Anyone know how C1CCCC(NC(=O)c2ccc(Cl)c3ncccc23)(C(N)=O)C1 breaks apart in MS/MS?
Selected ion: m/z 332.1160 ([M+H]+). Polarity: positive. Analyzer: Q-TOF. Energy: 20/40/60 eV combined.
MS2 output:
{287.095, 1.00} "C16H16ClN2O+"
{332.116, 0.59} "C17H19ClN3O2+"
{163.019, 0.46}
{207.032, 0.11} "C10H8ClN2O+"
{259.095, 0.10}
{257.084, 0.08} "C15H14ClN2+"
{128.050, 0.07} "C9H6N+"
{192.021, 0.06} "C10H7ClNO+"
{315.090, 0.05} "C17H16ClN2O2+"
{162.011, 0.04} "C9H5ClN+"
Ion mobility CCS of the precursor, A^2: 178.1
